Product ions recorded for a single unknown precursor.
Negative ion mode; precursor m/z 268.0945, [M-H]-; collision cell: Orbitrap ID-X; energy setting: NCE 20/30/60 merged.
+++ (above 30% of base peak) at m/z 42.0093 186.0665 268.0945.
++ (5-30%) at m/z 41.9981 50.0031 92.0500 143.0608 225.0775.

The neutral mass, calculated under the [M-H]- assumption, is 268.0945 + 1.0073 = 269.1018 Da.
Q: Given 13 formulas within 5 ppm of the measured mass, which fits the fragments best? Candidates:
C8H16FN3O6 -2.0 ppm, 69%
C7H11F4N7 +2.1 ppm, 83%
C11H15N3O5 +2.3 ppm, 76%
C12H11N7O -2.7 ppm, 100%
Flag: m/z 41.9981 has no C7H11F4N7-derived formula; C12H11N7O gives CNO-.
The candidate C12H11N7O wins on explained fragment intensity; error -2.7 ppm, RDBE 11.
Product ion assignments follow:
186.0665 C10H8N3O-, loss of C2H2N4
143.0608 C9H7N2-, loss of C3H3N5O
50.0031 C3N-, loss of C9H10N6O
41.9981 CNO-, loss of C11H10N6; cyanate
Each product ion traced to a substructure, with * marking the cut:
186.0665 *NC(=O)c1ccn(-c2ccccc2)n1
143.0608 *c1ccn(-c2ccccc2)n1
Final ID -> [nH]1nnc(CNC(=O)c2ccn(-c3ccccc3)n2)n1 | C12H11N7O
